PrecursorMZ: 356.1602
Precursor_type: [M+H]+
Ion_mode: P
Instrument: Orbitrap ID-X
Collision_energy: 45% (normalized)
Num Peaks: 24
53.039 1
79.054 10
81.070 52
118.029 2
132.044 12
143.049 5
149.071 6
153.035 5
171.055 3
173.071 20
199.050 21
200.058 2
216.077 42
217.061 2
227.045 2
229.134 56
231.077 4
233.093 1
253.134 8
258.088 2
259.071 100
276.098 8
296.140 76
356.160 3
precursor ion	C19H22N3O4+
formula	C19H21N3O4
rdbe	11
groups	ester, amide, methoxy, benzene ring, pyrrolidine, pyrazole
smiles	COC(=O)Cc1cc(=O)n(-c2ccc(C(=O)N3C4CCC3CC4)cc2)[nH]1
